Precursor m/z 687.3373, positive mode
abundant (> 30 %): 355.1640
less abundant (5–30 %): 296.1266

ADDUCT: [2M+Na]+
NEUTRAL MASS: 332.1736
FORMULA: C18H24N2O4
SMILES: c1(C(=O)N2CCCC(O)(CC(N)=O)C2)ccc(OC2CCC2)cc1
INSTRUMENT: Bruker timsTOF Pro 2
COLLISION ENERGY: 60 eV
CCS: 267.7
